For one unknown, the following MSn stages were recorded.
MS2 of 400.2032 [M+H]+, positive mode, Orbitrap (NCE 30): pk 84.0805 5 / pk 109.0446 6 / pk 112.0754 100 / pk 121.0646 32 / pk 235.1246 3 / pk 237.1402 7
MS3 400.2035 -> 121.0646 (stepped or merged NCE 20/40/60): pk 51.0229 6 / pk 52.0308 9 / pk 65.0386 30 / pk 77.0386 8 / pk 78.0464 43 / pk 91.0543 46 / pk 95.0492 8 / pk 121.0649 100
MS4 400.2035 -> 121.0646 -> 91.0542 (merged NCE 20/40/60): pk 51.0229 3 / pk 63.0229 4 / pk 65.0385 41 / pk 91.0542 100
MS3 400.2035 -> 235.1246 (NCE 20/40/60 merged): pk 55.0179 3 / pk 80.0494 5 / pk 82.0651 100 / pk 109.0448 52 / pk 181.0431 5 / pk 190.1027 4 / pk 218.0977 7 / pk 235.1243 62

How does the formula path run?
C22H27FN3O3+ -(C14H18FN3O2)-> C8H9O+ -(CH2O)-> C7H7+
C22H27FN3O3+ -(C9H11NO2)-> C13H16FN2O+
Formula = C22H26FN3O3
Smiles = C1CN(C(=O)NCc2cccc(OC)c2)CCC1C(=O)NCc1ccc(F)cc1
